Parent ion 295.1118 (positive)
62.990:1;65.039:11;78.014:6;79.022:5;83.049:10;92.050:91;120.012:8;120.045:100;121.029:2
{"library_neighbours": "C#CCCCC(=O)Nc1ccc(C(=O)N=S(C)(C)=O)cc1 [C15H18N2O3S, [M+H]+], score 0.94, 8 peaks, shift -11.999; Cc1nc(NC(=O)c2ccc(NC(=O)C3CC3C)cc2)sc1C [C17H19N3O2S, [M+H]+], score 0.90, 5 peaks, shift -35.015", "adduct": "[M+H]+", "candidate_formulas": "C8H17F3N2O6 (+2.2 ppm), C14H18N2O3S (+2.4 ppm), C13H23ClO3S (-3.8 ppm), C14H21ClF2S (+8.4 ppm), C8H18ClF3N4O2 (-8.6 ppm); 38 CHNOPSFCl formulas within 10 ppm", "formula": "C14H18N2O3S", "precursor_ion": "C14H19N2O3S+", "fragments": "120.045 C7H6NO+, 92.050 C6H6N+, 65.039 C5H5+", "groups": "amide; benzene ring", "smiles": "CC1CC1C(=O)Nc1ccc(C(=O)N=S(C)(C)=O)cc1", "name": "N-[dimethyl(oxo)-lambda6-sulfanylidene]-4-(2-methylcyclopropaneamido)benzamide", "instrument": "Bruker timsTOF Pro 2", "collision_energy": "60 eV", "ccs": "176.6"}
